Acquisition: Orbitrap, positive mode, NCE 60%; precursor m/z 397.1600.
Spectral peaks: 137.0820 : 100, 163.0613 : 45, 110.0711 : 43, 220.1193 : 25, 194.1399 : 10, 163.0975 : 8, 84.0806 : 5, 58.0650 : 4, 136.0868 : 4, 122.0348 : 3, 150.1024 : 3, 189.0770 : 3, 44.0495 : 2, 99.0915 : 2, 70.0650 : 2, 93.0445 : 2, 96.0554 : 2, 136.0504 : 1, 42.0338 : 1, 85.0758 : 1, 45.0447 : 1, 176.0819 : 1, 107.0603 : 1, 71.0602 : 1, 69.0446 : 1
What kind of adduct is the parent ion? [M+H]+
MolecularFormula: C17H19F3N6O2
Predicted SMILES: CN1CCN(c2cc(NC(=O)Nc3ccc(OC(F)(F)F)cc3)ncn2)CC1
